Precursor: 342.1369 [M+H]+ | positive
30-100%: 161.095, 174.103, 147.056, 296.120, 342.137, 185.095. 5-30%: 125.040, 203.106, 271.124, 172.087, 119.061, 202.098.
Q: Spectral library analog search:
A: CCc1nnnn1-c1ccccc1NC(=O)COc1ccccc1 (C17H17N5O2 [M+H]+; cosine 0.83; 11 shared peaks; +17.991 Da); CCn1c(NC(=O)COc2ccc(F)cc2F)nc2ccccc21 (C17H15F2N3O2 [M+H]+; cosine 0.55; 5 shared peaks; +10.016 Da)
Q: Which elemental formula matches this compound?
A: C17H16FN5O2
Q: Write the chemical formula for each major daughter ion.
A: 125.040 C7H6FO+
Q: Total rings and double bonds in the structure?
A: 12
Q: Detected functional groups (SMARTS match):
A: amide, benzene ring, aryl fluoride
Q: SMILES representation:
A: CCc1nnnn1-c1ccccc1NC(=O)COc1ccccc1F
Q: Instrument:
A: Bruker timsTOF Pro 2
Q: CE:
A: 20 eV
Q: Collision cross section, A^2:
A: 179.1
